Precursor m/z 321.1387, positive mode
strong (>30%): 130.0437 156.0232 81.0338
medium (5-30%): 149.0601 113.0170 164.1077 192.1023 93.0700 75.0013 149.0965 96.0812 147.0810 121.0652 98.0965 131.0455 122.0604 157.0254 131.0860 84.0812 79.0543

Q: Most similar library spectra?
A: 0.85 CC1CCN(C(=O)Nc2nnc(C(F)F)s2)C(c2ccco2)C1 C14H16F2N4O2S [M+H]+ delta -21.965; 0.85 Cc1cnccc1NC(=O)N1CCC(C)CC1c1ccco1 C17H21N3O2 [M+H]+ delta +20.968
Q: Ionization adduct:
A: [M+H]+
Q: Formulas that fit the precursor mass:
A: C15H20N4O2S (+2.3 ppm), C13H22FN2O4P (+4.1 ppm), C7H16F4N8O2 (-5.7 ppm), C14H24O6S (+6.4 ppm); 50 CHNOPSFCl formulas within 10 ppm
Q: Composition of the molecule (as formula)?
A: C15H20N4O2S
Q: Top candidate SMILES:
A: N(C(=O)N1CCC(C)CC1c1ccco1)c1nnc(CC)s1
Q: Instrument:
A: Bruker timsTOF Pro 2
Q: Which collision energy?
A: 40 eV
Q: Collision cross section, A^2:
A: 176.7
